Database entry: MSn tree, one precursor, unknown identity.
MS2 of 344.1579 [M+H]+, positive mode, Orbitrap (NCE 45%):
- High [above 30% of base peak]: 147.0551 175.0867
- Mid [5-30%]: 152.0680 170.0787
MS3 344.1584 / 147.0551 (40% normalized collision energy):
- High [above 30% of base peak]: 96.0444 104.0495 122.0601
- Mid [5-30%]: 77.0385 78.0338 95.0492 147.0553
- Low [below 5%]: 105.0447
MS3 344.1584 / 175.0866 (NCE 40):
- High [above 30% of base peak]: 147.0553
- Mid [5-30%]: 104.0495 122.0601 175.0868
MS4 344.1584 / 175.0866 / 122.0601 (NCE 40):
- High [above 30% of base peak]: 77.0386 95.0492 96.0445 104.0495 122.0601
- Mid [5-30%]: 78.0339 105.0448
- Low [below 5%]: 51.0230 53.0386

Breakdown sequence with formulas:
C16H21F3N3O2+, minus C8H14F3NO gives C8H7N2O+
C16H21F3N3O2+, minus C6H10F3NO gives C10H11N2O+, minus C3H3N gives C7H8NO+
Formula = C16H20F3N3O2
Smiles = O=C(Nc1ccc(C2CCC2)cn1)N1CCC(O)(C(F)(F)F)CC1
